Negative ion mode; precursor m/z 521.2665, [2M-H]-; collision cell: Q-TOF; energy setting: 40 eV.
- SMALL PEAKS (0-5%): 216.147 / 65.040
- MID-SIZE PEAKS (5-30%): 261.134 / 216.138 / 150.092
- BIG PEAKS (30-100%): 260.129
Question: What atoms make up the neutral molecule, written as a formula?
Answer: C15H19NO3
Question: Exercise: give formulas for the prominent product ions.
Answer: 260.129 C15H18NO3-; 216.138 C14H18NO-; 150.092 C9H12NO-
Question: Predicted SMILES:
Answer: C12(C(=O)O)CC(NC(=O)C3C4C5CCC(C5)C34)C1C2
